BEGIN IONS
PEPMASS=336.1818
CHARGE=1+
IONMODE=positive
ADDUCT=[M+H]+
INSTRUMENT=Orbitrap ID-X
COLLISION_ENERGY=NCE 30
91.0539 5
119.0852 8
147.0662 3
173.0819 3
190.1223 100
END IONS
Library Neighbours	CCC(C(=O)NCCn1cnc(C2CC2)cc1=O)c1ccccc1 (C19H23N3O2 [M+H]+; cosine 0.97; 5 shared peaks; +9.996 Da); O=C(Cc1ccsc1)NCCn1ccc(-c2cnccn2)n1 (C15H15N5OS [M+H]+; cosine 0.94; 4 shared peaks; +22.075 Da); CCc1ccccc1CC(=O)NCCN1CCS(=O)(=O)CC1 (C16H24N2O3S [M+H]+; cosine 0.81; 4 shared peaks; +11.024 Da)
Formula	C19H21N5O
Fragments	190.1223 C12H16NO+; 173.0819 C9H9N4+; 119.0852 C9H11+; 91.0539 C7H7+
Smiles	CCC(C(=O)NCCn1ccc(-c2cnccn2)n1)c1ccccc1
